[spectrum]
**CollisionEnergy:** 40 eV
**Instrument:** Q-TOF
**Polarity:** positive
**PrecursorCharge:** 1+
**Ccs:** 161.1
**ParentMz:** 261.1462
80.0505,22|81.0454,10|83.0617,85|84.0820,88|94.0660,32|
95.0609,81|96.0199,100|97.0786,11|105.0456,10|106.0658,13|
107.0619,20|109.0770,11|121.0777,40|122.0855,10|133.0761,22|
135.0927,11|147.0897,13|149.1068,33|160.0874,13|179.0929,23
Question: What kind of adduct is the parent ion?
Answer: [M+H]+
Question: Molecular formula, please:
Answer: C12H16N6O
Question: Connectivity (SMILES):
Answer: C(=O)(c1c[nH]nn1)N1CCCCC1c1ccnn1C
